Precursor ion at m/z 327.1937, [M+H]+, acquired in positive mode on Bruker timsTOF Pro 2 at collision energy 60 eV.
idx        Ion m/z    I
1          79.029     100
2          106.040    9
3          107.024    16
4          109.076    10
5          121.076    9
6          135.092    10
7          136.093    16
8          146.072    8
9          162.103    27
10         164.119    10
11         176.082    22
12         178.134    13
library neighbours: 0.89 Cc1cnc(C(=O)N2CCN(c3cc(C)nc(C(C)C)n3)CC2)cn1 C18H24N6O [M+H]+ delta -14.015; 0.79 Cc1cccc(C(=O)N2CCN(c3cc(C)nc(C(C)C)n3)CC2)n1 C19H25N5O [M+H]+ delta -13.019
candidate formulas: C15H27N4O2P (-2.3 ppm), C17H22N6O (+2.8 ppm), C12H22F4N6 (+6.8 ppm), C14H26N6OS (-7.5 ppm); 32 CHNOPSFCl formulas within 10 ppm
formula: C17H22N6O
name: 4-methyl-2-(propan-2-yl)-6-[4-(pyrazine-2-carbonyl)piperazin-1-yl]pyrimidine
smiles: Cc1cc(N2CCN(C(=O)c3cnccn3)CC2)nc(C(C)C)n1
